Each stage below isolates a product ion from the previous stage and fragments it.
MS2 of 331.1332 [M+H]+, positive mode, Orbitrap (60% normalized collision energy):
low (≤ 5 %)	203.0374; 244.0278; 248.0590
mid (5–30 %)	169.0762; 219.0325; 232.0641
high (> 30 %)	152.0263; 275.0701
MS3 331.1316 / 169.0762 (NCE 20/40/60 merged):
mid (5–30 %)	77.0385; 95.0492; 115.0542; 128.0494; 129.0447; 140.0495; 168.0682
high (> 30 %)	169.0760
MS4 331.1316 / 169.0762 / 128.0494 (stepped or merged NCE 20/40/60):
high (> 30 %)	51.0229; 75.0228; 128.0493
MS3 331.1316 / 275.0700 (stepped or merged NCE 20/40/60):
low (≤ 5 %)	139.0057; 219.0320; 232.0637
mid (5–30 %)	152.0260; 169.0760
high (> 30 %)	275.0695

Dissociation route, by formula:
C17H20ClN4O+, minus C4H8 gives C13H12ClN4O+
Question: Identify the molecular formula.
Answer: C17H19ClN4O
Question: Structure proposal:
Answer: CCCCOc1nnc(C)c2c(C)n(-c3ccccc3Cl)nc12
